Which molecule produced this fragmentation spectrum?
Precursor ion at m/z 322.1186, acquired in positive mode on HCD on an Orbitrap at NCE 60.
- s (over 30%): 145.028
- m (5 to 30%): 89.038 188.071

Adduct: [M+H]+
Precursor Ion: C18H16N3O3+
Fragments: 188.071 C11H10NO2+; 145.028 C9H5O2+; 89.038 C7H5+
Formula: C18H15N3O3
Rdbe: 13
Groups: amide; benzene ring; furan; pyrazole
Smiles: O=C(NCCn1cc(-c2ccco2)cn1)c1cc2ccccc2o1
